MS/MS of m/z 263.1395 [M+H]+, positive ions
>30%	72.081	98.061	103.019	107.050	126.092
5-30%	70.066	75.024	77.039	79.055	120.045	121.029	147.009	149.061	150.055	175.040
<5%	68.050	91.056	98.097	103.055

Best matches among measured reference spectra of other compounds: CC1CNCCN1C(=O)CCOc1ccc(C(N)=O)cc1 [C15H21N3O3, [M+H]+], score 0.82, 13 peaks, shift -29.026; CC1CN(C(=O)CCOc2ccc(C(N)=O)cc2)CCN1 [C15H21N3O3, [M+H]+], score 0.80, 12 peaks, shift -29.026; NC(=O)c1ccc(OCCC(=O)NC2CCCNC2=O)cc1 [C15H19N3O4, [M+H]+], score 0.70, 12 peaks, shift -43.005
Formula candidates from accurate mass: C14H18N2O3 (+1.8 ppm), C9H19ClN6O (+5.1 ppm), C12H15FN6 (-7.6 ppm); 13 CHNOPSFCl formulas within 10 ppm
Q: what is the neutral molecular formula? C14H18N2O3
Major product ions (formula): 126.092 C7H12NO+; 107.050 C7H7O+; 103.019 C7H3O+; 98.061 C5H8NO+; 72.081 C4H10N+
Telltale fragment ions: 77.039 = phenyl
Which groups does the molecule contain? amide; benzene ring
Canonical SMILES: CN(C(=O)CCOc1ccc(C(N)=O)cc1)C1CC1
Instrument: Bruker timsTOF Pro 2
Energy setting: 40 eV
CCS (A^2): 166.4
